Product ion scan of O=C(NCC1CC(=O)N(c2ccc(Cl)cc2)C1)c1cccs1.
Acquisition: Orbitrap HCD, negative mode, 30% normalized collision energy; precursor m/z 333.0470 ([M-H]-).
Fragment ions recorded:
41.9980 67 CNO-;
82.0292 13 C4H4NO-;
82.9955 100 C4H3S-;
249.0427 7 C12H10ClN2O2-;
333.0437 10
